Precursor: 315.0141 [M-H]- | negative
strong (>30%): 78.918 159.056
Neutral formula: C15H13BrN2O
Which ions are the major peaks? 78.918 Br-
What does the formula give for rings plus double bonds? 10
Enter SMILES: CC1(c2ccc(Br)cc2)NC(=O)c2ccccc2N1
Instrument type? Orbitrap ID-X
Which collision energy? NCE 60%
